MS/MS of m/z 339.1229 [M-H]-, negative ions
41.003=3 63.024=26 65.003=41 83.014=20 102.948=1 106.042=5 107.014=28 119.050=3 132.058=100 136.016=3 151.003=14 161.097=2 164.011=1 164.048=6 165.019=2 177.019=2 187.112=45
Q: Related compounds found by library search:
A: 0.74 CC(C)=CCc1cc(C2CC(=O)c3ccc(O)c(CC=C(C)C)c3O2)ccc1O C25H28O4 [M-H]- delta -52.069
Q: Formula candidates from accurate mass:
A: C15H21ClN4O3 (-0.1 ppm), C14H21N4O4P (+0.4 ppm), C15H29ClO2S2 (+1.3 ppm), C18H22F2O2S (-2.0 ppm), C20H20O5 (-2.6 ppm); 32 CHNOPSFCl formulas within 5 ppm
Q: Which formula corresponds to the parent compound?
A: C20H20O5
Q: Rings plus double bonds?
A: 11
Q: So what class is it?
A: Flavonoids / Flavans
Q: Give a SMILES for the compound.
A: CC(C)=CCc1cc(C2CC(=O)c3c(O)cc(O)cc3O2)ccc1O
Q: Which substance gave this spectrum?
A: Licoflavanone
Q: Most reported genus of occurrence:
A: Glycyrrhiza
Q: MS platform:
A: Orbitrap ID-X
Q: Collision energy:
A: NCE 60
